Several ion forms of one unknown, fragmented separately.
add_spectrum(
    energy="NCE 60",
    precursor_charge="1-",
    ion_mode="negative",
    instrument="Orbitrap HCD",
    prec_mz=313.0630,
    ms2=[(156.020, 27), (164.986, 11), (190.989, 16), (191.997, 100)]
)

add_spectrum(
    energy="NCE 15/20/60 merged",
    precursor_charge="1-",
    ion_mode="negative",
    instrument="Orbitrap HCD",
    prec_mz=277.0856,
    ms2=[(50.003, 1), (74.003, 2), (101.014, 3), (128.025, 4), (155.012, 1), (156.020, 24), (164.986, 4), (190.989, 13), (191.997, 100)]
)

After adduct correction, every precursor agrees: 278.0936 from 313.0630 as [M+Cl]-; 278.0929 from 277.0856 as [M-H]-.
Empirical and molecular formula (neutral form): C13H15ClN4O. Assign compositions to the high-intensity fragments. from the [M+Cl]- precursor, 191.997 C8H3ClN3O-; 156.020 C8H2N3O-. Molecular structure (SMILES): CN(CC1CC1)C(=O)Nc1ccc(Cl)c2cn[nH]c12.
